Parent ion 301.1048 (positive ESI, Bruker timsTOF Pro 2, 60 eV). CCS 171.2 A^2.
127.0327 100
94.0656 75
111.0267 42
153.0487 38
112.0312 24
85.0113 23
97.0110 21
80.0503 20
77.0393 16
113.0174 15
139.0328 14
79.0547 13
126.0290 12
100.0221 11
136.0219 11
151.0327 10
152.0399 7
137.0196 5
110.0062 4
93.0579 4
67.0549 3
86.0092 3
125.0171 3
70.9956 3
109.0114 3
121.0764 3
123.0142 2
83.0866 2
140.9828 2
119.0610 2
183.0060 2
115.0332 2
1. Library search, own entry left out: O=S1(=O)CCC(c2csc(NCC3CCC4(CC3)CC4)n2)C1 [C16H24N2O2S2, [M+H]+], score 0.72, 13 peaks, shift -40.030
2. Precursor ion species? [M+H]+
3. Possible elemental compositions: C21H16S (+0.8 ppm), C13H20N2O2S2 (+3.0 ppm), C8H12F4N6O2 (+5.8 ppm); 46 CHNOPSFCl formulas within 10 ppm
4. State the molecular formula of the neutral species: C13H20N2O2S2
5. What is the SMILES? O=S1(=O)CCC(c2csc(NC3CCCCC3)n2)C1
